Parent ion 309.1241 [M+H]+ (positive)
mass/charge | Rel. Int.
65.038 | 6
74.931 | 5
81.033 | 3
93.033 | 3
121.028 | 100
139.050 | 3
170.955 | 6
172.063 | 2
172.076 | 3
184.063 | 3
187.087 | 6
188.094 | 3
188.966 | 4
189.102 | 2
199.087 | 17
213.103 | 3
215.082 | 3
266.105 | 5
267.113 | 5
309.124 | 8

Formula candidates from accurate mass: C18H16N2O3 (+2.4 ppm), C15H23ClF2S (-2.9 ppm), C14H20F3O2P (+4.9 ppm); 23 CHNOPSFCl formulas within 5 ppm. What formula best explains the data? C18H16N2O3. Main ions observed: 267.113 C16H15N2O2+; 266.105 C16H14N2O2+; 215.082 C12H11N2O2+; 199.087 C12H11N2O+; 188.094 C11H12N2O+; 187.087 C11H11N2O+; 121.028 C7H5O2+; 65.038 C5H5+. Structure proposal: COc1ccc(-n2ncc3c2CC(c2ccco2)CC3=O)cc1. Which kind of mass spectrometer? Orbitrap ID-X. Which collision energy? 45% (normalized).
